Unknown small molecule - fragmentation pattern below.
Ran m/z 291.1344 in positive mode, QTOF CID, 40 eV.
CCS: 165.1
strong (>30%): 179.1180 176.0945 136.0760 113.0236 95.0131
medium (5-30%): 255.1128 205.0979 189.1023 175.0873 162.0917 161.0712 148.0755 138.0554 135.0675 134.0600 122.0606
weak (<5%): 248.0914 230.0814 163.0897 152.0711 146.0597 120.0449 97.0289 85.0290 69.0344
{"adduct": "[M+H]+", "neutral_mass": "290.1267", "precursor_ion": "C15H19N2O4+", "fragments": "179.1180 C10H15N2O+; 176.0945 C10H12N2O+; 136.0760 C8H10NO+; 113.0236 C5H5O3+; 95.0131 C5H3O2+", "formula": "C15H18N2O4", "rdbe": "8", "groups": "carboxylic acid, amide, phenol, aniline nitrogen, benzene ring, piperazine", "smiles": "O=C(O)C1(C(=O)N2CCN(c3cccc(O)c3)CC2)CC1"}
